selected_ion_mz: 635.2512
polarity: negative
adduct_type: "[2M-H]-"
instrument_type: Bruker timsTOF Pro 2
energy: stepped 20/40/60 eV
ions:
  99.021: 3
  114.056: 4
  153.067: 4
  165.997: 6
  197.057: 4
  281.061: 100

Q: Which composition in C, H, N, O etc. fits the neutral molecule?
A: C13H17F3N4O2
Q: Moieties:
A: alcohol; urea; pyrimidine; trifluoromethyl
Q: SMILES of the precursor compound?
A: Cc1nccc(NC(=O)N2CCCC(O)(C(F)(F)F)CC2)n1
